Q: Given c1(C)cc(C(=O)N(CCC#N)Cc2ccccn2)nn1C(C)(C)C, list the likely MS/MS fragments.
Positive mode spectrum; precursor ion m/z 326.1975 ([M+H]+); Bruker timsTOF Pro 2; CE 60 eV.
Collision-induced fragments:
109.040 = 100 [C5H5N2O+] / 92.050 = 32 [C6H6N+] / 121.076 = 27 [C7H9N2+]
CCS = 178.6
